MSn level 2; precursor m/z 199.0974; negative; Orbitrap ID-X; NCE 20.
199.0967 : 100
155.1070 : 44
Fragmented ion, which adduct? [M-H]-
Which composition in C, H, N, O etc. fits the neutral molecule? C10H16O4
Fragment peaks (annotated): 155.1070 C9H15O2-
Neutral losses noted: CO2 (carbon dioxide) to 155.1070
Likely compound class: Organic acids and derivatives > Carboxylic acids and derivatives
What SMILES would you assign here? C(=O)(O)C1CCC(C)(C(=O)O)C1(C)C
